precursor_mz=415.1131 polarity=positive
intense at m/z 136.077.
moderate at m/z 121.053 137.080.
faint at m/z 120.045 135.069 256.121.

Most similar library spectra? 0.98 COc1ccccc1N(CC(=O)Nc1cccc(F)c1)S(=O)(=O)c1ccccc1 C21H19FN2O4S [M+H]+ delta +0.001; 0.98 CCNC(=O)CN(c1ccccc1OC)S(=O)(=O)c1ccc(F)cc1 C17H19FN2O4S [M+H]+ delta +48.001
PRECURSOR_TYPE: [M+H]+
Possible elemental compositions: C18H20F2N2O5S (-0.7 ppm), C11H24ClFN2O11 (+1.3 ppm), C21H19FN2O4S (+2.1 ppm), C16H15ClN10O2 (-2.4 ppm), C17H24ClN4O2PS (+2.9 ppm); 235 CHNOPSFCl formulas within 10 ppm
Which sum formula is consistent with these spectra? C21H19FN2O4S
Tentative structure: COc1ccccc1N(CC(=O)Nc1ccccc1)S(=O)(=O)c1ccc(F)cc1
MS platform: Bruker timsTOF Pro 2
Collision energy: 40 eV
Collision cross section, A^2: 191.5
